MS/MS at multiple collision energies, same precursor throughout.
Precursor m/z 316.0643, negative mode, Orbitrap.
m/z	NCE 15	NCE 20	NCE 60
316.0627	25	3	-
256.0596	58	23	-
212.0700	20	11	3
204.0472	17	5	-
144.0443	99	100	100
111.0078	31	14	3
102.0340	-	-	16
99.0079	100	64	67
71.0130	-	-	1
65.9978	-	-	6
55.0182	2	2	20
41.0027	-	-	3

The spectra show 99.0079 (C4H3O3-) as the strongest signal at low energy, with 144.0443 (C9H6NO-) taking its place at high energy.
Question: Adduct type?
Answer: [M-H]-
Question: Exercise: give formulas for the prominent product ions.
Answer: 256.0596 C14H10NO4-, 212.0700 C13H10NO2-, 144.0443 C9H6NO-, 111.0078 C5H3O3-, 99.0079 C4H3O3-, 55.0182 C3H3O-
Question: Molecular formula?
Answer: C16H15NO4S
Question: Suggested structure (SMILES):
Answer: C1CN2C(=O)C(CC(=O)O)CC(C(=O)c3ccccc3)=C2S1
